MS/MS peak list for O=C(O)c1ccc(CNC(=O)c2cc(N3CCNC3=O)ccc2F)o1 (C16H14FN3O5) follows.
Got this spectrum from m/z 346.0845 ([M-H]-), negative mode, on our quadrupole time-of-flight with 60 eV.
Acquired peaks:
peak_list = {72.000: (7.4, "C6-"), 90.035: (100.0, "C6H4N-"), 102.037: 11.2, 108.031: 10.6, 114.034: (48.4, "C8H4N-"), 116.052: 44.7, 131.061: (87.5, "C8H7N2-"), 134.042: (95.8, "C8H5FN-"), 136.056: (37.8, "C8H7FN-"), 159.053: 31.3, 159.057: (92.1, "C9H7N2O-"), 179.061: 21.9, 184.064: 40.4, 191.063: (23.3, "C10H8FN2O-"), 195.058: (27.7, "C9H8FN2O2-"), 211.052: 73.0}
